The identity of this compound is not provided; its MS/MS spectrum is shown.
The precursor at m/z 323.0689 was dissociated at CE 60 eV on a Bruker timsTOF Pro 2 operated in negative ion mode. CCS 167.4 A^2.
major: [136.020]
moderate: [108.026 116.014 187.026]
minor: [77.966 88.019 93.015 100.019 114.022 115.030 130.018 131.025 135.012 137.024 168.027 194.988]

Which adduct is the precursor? [M-H]-
Which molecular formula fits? C12H15F3N2O3S
Resolved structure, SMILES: CC(C)(C)NS(=O)(=O)c1cc(NC(=O)C(F)F)ccc1F
